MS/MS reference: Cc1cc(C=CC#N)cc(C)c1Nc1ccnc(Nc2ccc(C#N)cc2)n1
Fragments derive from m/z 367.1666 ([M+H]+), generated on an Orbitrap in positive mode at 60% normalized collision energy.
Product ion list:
- 128.062: 30
- 129.070: 46
- 144.055: 25
- 153.070: 13
- 154.065: 21
- 156.055: 11
- 156.080: 48
- 168.081: 19
- 180.081: 46
- 181.076: 23
- 182.084: 77
- 183.092: 11
- 192.068: 75
- 195.092: 100
- 196.099: 15
- 197.107: 35
- 206.084: 26
- 207.092: 57
- 209.095: 16
- 224.119: 27
